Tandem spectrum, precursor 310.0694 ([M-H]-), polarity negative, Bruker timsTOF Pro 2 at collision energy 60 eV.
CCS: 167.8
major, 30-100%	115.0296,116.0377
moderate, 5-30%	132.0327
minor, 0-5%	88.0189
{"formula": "C13H17N3O2S2", "smiles": "CC1(C)CN(S(=O)(=O)c2c[nH]c3ncccc23)CCS1"}
